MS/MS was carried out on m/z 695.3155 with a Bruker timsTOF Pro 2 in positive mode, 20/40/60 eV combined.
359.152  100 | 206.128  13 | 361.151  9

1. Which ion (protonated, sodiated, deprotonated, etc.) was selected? [2M+Na]+
2. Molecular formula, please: C16H24N4O2S
3. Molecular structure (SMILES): CC(NC(=O)N1CCC(CN2CCNC2=O)CC1)c1ccsc1
